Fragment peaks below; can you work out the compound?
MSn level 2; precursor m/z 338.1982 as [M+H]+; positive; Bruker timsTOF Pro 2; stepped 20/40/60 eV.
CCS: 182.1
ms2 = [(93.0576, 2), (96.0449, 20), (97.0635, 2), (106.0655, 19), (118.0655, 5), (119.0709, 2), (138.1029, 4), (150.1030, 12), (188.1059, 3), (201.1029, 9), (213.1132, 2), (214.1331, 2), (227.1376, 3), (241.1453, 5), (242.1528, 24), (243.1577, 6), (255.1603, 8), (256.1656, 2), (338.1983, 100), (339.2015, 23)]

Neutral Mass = 337.1903
Precursor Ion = C19H24N5O+
Formula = C19H23N5O
Rdbe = 11
Groups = aniline nitrogen; benzene ring
Smiles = Cc1cc(CNc2ccc(Cc3nnc4n3CCCCC4)cc2)on1
Name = N-[(3-methyl-1,2-oxazol-5-yl)methyl]-4-({5H,6H,7H,8H,9H-[1,2,4]triazolo[4,3-a]azepin-3-yl}methyl)aniline
